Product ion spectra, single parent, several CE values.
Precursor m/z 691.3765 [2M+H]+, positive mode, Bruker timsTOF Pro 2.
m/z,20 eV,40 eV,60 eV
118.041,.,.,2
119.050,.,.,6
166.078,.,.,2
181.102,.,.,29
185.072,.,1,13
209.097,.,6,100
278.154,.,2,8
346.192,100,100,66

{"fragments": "346.192 C22H24N3O+, 185.072 C11H9N2O+", "formula": "C22H23N3O", "smiles": "O=C(c1cccc(Cn2ccnc2)c1)N1CCCC1Cc1ccccc1"}
